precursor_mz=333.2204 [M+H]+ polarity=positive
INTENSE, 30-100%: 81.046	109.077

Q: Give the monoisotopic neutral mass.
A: 332.2125
Q: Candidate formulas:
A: C16H32N2O3S (-0.7 ppm), C17H25FN6 (+2.0 ppm), C14H29FN6S (-8.2 ppm); 16 CHNOPSFCl formulas within 10 ppm
Q: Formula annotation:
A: C17H25FN6
Q: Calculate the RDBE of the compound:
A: 8
Q: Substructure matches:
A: tertiary amine; pyrazole; pyrimidine; aryl fluoride
Q: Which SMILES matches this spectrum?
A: CCc1ncnc(N2CCCN(Cc3cnn(CC)c3)CC2)c1F
Q: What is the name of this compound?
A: 1-[(1-ethyl-1H-pyrazol-4-yl)methyl]-4-(6-ethyl-5-fluoropyrimidin-4-yl)-1,4-diazepane
Q: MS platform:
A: Bruker timsTOF Pro 2
Q: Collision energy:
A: 60 eV
Q: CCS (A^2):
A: 179.2
